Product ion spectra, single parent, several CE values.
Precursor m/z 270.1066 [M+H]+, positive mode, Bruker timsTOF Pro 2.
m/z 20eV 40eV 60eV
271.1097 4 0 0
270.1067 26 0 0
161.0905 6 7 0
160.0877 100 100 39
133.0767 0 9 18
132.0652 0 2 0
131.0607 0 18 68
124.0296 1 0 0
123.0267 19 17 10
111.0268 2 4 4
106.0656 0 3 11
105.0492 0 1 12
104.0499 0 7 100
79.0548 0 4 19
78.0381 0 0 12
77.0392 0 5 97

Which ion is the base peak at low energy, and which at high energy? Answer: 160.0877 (C9H10N3+) and 104.0499 (C7H6N+), respectively.
Formula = C15H15N3S
Smiles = s1ccc2c1CCN(c1nc(C)cc(C)c1C#N)C2
Name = 4,6-dimethyl-2-{4H,5H,6H,7H-thieno[3,2-c]pyridin-5-yl}pyridine-3-carbonitrile
